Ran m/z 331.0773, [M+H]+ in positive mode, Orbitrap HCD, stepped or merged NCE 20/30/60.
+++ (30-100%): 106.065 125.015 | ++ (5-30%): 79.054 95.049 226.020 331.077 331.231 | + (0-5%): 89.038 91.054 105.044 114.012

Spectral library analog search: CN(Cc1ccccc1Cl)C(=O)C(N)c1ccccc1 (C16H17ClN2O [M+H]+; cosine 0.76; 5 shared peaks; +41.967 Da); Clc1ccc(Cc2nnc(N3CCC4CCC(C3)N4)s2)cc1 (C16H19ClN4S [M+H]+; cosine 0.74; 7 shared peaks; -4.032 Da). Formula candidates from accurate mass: C15H17Cl2FN2O (-0.5 ppm), C16H15ClN4S (-1.7 ppm), C12H16FN4O2PS (-4.7 ppm); 44 CHNOPSFCl formulas within 5 ppm. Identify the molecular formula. C16H15ClN4S. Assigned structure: c1ccccc1CNn1cnnc1SCc1ccccc1Cl. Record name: N-benzyl-N-{3-[(2-chlorobenzyl)sulfanyl]-4H-1,2,4-triazol-4-yl}amine.
